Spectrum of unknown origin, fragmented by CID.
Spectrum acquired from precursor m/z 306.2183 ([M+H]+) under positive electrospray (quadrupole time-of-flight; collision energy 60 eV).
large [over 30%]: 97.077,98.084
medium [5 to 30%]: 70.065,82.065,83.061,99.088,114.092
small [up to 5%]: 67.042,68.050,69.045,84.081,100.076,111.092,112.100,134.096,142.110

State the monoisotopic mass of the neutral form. 305.2103. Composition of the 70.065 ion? C4H8N+. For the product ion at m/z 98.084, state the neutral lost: C12H18NO2. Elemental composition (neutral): C17H27N3O2. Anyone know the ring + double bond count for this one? 6. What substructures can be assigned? amide; methoxy; tertiary amine; benzene ring; piperazine. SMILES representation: c1(NC(=O)CN2CCN(CCOC)CC2)cccc(C)c1C.
